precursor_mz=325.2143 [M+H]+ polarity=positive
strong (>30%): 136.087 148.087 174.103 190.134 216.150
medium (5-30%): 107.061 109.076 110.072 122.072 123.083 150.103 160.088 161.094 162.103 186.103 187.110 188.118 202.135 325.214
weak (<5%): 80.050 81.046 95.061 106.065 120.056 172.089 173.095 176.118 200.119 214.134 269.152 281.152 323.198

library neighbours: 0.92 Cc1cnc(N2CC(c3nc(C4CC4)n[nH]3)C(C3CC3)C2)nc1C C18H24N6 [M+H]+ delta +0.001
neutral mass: 324.2062
formula: C18H24N6
precursor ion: C18H25N6+
smiles: n1c(C2CC2)n[nH]c1C1CN(c2nc(C)cnc2C)CC1C1CC1
name: 3-[(3R,4R)-3-cyclopropyl-4-(3-cyclopropyl-1H-1,2,4-triazol-5-yl)pyrrolidin-1-yl]-2,5-dimethylpyrazine
instrument: Bruker timsTOF Pro 2
collision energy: 40 eV
ccs: 180.4
